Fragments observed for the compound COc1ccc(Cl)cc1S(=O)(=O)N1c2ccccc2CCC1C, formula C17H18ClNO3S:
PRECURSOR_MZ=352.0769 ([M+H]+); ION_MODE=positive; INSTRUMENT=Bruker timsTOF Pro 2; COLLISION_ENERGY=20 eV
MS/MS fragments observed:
147.105 ; intensité 100 [C10H13N+] / 352.078 ; intensité 44 [C17H19ClNO3S+] / 146.097 ; intensité 21 [C10H12N+] / 162.092 ; intensité 11 / 132.082 ; intensité 9 [C9H10N+] / 210.059 ; intensité 9 [C10H12NO2S+] / 119.086 ; intensité 6 [C9H11+] / 237.070 ; intensité 4 / 104.050 ; intensité 2 [C7H6N+]
Ion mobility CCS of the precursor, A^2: 174.9
